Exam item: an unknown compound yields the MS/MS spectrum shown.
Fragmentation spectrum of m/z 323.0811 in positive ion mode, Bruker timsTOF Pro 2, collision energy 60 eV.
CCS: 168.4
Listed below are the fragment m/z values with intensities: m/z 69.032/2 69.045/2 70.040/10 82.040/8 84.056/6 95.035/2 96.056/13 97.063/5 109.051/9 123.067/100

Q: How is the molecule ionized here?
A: [M+H]+
Q: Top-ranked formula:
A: C13H14N4O4S
Q: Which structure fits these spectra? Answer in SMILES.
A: COC(=O)c1cccc(S(=O)(=O)N2CCCn3ncnc32)c1
